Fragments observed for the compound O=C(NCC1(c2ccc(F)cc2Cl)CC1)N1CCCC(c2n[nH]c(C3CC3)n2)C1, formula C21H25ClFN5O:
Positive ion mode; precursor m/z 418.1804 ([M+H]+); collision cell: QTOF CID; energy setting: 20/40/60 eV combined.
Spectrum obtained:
    [92.0501,2]
    [122.0717,5] [C6H8N3+]
    [136.0874,3] [C7H10N3+]
    [148.0687,3] [C10H9F+]
    [148.0874,4] [C8H10N3+]
    [160.0874,2] [C9H10N3+]
    [162.1030,6] [C9H12N3+]
    [164.1186,8] [C9H14N3+]
    [174.1032,8]
    [176.1186,23] [C10H14N3+]
    [183.0378,3] [C10H9ClF+]
    [193.1454,14]
    [202.0981,7] [C11H12N3O+]
    [219.1250,100]
    [418.1818,61] [C21H26ClFN5O+]
Collision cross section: 191.1
